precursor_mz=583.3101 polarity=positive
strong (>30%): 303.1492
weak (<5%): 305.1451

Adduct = [2M+Na]+
Formula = C15H24N2OS
Instrument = Bruker timsTOF Pro 2
Collision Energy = 20 eV
Ccs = 242.6
